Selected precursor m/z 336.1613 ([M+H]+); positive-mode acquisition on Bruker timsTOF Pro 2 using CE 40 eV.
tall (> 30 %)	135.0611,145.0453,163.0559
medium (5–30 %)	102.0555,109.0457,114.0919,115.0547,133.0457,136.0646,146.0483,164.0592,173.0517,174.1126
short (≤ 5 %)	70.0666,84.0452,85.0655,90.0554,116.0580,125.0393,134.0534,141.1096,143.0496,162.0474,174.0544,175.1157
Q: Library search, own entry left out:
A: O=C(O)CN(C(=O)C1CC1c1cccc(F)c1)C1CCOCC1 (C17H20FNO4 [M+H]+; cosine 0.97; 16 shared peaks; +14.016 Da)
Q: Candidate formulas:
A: C11H22FN7O2S (+0.2 ppm), C10H24ClF2N5O3 (+1.3 ppm), C18H22FNO4 (+2.2 ppm), C16H19F2N5O (-5.2 ppm), C19H23F2NS (+6.3 ppm); 39 CHNOPSFCl formulas within 10 ppm
Q: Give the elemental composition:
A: C18H22FNO4
Q: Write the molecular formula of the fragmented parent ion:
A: C18H23FNO4+
Q: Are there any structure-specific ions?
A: 109.0457 = fluorobenzyl
Q: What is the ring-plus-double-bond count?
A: 8
Q: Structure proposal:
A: O=C(O)CCN(C(=O)C1CC1c1cccc(F)c1)C1CCOCC1
